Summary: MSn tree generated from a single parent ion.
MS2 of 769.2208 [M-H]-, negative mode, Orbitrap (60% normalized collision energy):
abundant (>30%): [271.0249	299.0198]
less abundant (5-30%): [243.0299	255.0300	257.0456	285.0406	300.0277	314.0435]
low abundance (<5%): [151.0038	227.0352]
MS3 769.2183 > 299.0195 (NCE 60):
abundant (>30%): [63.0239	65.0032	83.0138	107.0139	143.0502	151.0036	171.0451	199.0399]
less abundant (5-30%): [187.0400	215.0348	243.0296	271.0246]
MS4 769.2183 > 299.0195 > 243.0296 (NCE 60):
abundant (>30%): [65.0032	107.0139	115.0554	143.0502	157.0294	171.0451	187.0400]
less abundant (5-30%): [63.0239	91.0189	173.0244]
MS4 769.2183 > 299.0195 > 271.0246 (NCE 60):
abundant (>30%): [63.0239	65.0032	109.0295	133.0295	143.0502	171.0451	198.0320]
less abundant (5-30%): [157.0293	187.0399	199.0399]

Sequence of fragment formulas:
C34H41O20- -(C19H34O13)-> C15H7O7- -(C2O2)-> C13H7O5-
C34H41O20- -(C19H34O13)-> C15H7O7- -(CO)-> C14H7O6-
FORMULA: C34H42O20
CLASS: Flavonoid glycosides
NP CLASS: Shikimates and Phenylpropanoids / Flavonoids / Flavonols
NAME: Typhaneoside
SMILES: COc1cc(-c2oc3cc(O)cc(O)c3c(=O)c2OC2OC(COC3OC(C)C(O)C(O)C3O)C(O)C(O)C2OC2OC(C)C(O)C(O)C2O)ccc1O
